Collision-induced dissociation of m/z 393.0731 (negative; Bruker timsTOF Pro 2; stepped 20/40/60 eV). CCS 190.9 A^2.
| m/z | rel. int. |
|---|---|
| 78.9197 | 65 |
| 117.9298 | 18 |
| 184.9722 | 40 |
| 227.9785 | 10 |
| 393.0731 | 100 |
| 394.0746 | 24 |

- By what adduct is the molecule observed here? [M-H]-
- Which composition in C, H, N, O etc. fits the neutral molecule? C17H20BrFN4O
- Give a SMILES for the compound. CN(C)C(CNC(=O)c1[nH]nc(C2CC2)c1Br)c1cccc(F)c1
